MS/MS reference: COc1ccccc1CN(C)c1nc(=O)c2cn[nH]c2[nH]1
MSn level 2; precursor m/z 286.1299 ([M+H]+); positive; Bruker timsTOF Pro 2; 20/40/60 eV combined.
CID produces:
| mass | relative abundance |
| ----- | ----- |
| 286.130 | 22 |
| 121.065 | 91 |
| 93.070 | 8 |
| 91.055 | 100 |
| 65.039 | 5 |
Collision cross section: 162.8
